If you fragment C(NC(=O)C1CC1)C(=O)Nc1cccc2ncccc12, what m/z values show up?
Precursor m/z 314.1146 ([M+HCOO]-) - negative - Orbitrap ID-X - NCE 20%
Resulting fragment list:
124.0398 | 55 (C6H6NO2-); 143.0609 | 118 (C9H7N2-); 268.1090 | 999 (C15H14N3O2-)
